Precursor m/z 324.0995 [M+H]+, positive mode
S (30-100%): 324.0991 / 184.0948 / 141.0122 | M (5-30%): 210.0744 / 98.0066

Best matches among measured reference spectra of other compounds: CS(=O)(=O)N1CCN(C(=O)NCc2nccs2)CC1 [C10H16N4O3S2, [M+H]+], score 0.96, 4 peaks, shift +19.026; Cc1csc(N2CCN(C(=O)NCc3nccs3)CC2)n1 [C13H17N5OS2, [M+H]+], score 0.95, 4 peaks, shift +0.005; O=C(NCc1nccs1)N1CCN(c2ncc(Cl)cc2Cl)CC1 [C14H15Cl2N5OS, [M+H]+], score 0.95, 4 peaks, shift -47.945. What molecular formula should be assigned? C12H16F3N3O2S. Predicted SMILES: O=C(NCc1nccs1)N1CCCC(O)(C(F)(F)F)CC1. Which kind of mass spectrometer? Bruker timsTOF Pro 2. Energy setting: 20 eV. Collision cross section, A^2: 167.0.
